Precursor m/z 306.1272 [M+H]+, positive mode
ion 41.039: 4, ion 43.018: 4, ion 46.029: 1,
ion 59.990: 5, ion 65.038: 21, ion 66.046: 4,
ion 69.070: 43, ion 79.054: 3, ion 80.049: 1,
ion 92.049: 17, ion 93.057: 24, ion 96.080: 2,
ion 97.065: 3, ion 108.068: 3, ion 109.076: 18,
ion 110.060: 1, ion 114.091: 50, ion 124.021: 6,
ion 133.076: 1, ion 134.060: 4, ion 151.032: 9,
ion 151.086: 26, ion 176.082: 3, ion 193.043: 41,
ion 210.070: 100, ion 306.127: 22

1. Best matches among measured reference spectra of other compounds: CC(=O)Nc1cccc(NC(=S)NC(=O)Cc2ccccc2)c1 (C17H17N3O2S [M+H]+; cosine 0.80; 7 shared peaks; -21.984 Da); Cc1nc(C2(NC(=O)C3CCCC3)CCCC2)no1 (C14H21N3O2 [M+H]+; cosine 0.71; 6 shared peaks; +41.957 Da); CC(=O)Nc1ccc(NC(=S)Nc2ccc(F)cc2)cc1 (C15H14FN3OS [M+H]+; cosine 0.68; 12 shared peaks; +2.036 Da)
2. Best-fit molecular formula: C15H19N3O2S
3. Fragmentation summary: 210.070 C9H12N3OS+, 114.091 C6H12NO+, 69.070 C5H9+
4. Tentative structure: CC(=O)Nc1ccc(NC(=S)NC(=O)C2CCCC2)cc1
5. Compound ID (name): N-{[4-(acetylamino)phenyl]carbamothioyl}cyclopentanecarboxamide
6. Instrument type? Orbitrap ID-X, MSn scans merged into one pseudo-MS2
7. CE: merged NCE 15/20/40/60
